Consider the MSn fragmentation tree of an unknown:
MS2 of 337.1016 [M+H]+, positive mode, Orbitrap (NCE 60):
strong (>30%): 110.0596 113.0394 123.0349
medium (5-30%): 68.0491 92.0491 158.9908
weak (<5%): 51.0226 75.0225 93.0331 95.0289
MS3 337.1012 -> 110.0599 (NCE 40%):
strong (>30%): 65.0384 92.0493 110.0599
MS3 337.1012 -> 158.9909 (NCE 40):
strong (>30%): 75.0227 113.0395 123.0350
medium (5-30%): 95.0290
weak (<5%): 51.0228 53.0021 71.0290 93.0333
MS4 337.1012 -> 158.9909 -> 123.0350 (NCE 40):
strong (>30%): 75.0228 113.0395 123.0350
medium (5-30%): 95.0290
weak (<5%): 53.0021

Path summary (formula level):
C16H18FN2O3S+ -(C10H10FNO2S)-> C6H8NO+
C16H18FN2O3S+ -(C10H14N2O)-> C6H4FO2S+
1. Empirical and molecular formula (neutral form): C16H17FN2O3S
2. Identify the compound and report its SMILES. Cc1cccc(OC2CCN(S(=O)(=O)c3ccc(F)cc3)C2)n1
